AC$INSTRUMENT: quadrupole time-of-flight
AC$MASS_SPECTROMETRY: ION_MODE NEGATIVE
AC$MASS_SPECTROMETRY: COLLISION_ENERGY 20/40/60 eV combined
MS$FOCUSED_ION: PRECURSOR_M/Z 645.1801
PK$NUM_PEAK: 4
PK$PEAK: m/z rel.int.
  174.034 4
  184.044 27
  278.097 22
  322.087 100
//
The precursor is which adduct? [2M-H]-
Best-fit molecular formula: C14H17N3O4S
Which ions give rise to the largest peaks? 322.087 C14H16N3O4S-, 278.097 C13H16N3O2S-, 184.044 C8H10NO2S-, 174.034 C5H8N3O2S-
IHD? 8
Can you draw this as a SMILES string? CCc1ccc(C(=O)O)cc1S(=O)(=O)NCc1cnn(C)c1
